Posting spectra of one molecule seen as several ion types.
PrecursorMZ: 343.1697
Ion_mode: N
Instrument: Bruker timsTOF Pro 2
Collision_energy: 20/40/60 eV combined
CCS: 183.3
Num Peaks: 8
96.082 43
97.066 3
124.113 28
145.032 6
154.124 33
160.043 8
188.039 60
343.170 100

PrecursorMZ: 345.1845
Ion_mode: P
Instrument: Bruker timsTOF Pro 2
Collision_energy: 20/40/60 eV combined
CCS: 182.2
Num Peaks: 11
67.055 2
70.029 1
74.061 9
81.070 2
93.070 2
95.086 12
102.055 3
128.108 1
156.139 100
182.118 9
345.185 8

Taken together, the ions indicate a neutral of 344.1770 from 343.1697 as [M-H]-, 344.1772 from 345.1845 as [M+H]+.
Molecular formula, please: C16H28N2O4S
Fragment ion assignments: from the [M-H]- precursor, 188.039 C7H10NO3S-; 160.043 C6H10NO2S-; 154.124 C9H16NO-; 124.113 C8H14N-; 96.082 C6H10N-
Any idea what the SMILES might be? O=C(NCC1CCS(=O)(=O)CC1)N1CCOCC(C2CCC2)C1
